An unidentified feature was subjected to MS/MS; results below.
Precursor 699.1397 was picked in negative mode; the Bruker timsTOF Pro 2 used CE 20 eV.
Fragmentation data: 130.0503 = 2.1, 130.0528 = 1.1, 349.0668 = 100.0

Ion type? [2M-H]-. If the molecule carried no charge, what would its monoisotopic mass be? 350.0737. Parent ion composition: C32H29F2N4O8S2-. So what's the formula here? C16H15FN2O4S. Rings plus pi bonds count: 10. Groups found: carboxylic acid, amide, benzene ring, morpholine, thiazole, aryl fluoride. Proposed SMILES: O=C(O)C1CN(C(=O)Cc2csc(-c3cccc(F)c3)n2)CCO1.
